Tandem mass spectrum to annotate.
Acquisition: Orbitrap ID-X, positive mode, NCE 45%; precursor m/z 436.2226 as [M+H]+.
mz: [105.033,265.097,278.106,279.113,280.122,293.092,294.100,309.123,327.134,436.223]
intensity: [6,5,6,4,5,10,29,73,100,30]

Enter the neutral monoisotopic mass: 435.2158. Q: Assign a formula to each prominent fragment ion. 309.123 C18H17N2O3+, 294.100 C17H14N2O3+, 293.092 C17H13N2O3+, 278.106 C17H14N2O2+, 105.033 C7H5O+. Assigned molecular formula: C25H29N3O4. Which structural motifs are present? amide, methoxy, aniline nitrogen, benzene ring, pyridine, piperidine. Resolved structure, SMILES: COc1ccc(Nc2cc(C(=O)N3CCCC(C)C3)nc3cc(OC)c(OC)cc23)cc1. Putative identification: 6,7-DIMETHOXY-N-(4-METHOXYPHENYL)-2-(3-METHYLPIPERIDINE-1-CARBONYL)QUINOLIN-4-AMINE.
